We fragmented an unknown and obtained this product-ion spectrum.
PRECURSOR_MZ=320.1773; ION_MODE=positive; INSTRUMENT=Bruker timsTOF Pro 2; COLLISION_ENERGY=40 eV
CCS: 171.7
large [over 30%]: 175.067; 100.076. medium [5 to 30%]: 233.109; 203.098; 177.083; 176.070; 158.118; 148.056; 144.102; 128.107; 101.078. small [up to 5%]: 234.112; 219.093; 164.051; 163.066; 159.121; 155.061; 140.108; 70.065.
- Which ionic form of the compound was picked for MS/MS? [M+H]+
- Molecular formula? C17H22FN3O2
- Output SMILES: CC(O)(CNc1ccnc2c(F)cccc12)CN1CCOCC1
